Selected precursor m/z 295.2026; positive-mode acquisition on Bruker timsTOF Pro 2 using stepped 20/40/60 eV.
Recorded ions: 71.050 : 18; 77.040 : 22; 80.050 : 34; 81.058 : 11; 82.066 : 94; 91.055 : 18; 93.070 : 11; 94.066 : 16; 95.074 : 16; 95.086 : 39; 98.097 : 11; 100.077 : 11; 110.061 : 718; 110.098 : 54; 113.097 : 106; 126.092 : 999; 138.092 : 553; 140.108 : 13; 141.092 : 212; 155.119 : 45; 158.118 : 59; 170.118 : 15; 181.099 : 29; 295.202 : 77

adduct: [M+H]+
formula: C16H26N2O3
smiles: CCc1noc(CC)c1CNC(=O)C1CCCOC1CC
name: N-[(3,5-diethyl-1,2-oxazol-4-yl)methyl]-2-ethyloxane-3-carboxamide
